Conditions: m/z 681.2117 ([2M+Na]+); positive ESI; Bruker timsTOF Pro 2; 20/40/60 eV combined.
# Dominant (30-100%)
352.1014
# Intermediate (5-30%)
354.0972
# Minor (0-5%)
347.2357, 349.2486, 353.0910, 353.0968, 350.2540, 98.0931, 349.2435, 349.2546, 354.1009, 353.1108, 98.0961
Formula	C16H16FN5S
Smiles	Cc1nnc2n1CCN(Cc1csc(-c3ccc(F)cc3)n1)C2
